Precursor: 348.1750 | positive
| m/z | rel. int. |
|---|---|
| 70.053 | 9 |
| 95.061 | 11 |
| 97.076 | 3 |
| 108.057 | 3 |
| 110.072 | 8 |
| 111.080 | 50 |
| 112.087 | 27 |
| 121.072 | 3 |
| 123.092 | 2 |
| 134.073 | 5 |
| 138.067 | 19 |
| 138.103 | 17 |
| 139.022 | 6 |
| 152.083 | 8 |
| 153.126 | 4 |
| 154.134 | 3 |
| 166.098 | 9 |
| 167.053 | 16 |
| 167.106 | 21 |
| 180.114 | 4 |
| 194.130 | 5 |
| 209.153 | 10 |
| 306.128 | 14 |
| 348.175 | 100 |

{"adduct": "[M+H]+", "formula": "C18H25N3O2S", "fragments": "306.128 C15H20N3O2S+, 167.053 C9H11OS+, 138.103 C7H12N3+, 138.067 C6H8N3O+, 112.087 C5H10N3+", "neutral_losses": "C3H6 (propene) to 306.128", "smiles": "COc1ccc(SC(C)C(=O)Nc2c(C)nn(C(C)C)c2C)cc1", "instrument": "Bruker timsTOF Pro 2", "collision_energy": "20/40/60 eV combined", "ccs": "187.7"}
